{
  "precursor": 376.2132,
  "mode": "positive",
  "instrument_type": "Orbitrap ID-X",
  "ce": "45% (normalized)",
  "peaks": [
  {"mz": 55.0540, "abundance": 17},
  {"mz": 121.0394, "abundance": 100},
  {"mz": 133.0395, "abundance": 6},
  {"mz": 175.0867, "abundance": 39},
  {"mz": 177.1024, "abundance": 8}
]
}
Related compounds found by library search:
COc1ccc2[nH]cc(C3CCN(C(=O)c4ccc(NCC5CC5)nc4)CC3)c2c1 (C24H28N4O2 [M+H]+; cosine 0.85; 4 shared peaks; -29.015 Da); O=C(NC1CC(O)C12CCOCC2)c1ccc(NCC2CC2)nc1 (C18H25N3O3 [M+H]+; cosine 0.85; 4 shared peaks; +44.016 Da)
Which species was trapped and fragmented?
[M+H]+
Monoisotopic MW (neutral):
375.2059
Formula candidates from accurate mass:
C22H25N5O (0.0 ppm), C12H31F2N7S2 (+2.3 ppm), C19H26FN5O2 (-3.0 ppm); 23 CHNOPSFCl formulas within 5 ppm
What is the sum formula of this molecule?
C22H25N5O
Formula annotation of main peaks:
177.1024 C10H13N2O+; 175.0867 C10H11N2O+; 133.0395 C7H5N2O+; 121.0394 C6H5N2O+; 55.0540 C4H7+
In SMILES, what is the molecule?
c1cnc2[nH]cc(C3CCN(C(=O)c4ccc(NCC5CC5)nc4)CC3)c2c1
